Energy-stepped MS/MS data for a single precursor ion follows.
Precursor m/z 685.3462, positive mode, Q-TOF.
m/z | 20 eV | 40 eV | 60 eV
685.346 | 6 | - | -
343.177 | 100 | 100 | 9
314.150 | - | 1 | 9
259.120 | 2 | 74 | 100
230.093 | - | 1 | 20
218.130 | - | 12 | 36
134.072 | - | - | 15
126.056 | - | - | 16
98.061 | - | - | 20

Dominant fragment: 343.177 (C18H23N4O3+) at low energy, 259.120 (C13H15N4O2+) at high energy.
Adduct: [2M+H]+
Formula: C18H22N4O3
Smiles: C(C)(C)(C)c1nc(-c2ccc(NC(=O)C3CCC(=O)NC3)cc2)no1
